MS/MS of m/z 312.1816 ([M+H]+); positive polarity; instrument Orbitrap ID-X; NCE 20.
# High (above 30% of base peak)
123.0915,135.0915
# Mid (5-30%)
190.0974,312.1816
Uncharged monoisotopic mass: 311.1746. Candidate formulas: C13H26FNO6 (-0.3 ppm), C17H29NS2 (+0.6 ppm), C17H21N5O (-0.9 ppm), C14H27F2NO2S (+4.1 ppm), C14H22FN5O2 (-4.6 ppm); 10 CHNOPSFCl formulas within 5 ppm. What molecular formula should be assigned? C17H21N5O. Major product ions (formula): 190.0974 C10H12N3O+, 135.0915 C8H11N2+, 123.0915 C7H11N2+. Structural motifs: amide; pyridine; pyrimidine. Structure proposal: CN(C)c1ncccc1CNC(=O)c1ncnc2c1CCCC2.
